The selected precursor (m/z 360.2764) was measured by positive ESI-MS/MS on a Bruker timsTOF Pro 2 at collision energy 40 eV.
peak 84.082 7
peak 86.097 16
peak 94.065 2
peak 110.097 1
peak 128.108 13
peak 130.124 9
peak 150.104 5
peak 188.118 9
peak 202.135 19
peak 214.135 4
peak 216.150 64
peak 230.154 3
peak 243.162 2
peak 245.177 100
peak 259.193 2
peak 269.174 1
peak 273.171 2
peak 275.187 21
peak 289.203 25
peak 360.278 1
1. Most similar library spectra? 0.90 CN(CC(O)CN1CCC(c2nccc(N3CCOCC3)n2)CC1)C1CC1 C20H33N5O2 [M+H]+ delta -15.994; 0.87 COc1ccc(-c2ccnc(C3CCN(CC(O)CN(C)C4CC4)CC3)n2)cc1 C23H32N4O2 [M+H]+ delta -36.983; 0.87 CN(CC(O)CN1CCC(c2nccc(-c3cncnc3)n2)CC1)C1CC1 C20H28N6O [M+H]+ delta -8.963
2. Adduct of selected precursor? [M+H]+
3. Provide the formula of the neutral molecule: C20H33N5O
4. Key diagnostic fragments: 84.082 = tetrahydropyridinium (piperidine type)
5. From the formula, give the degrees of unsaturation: 7
6. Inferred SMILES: CN(CC(O)CN1CCC(c2nccc(N3CCCC3)n2)CC1)C1CC1
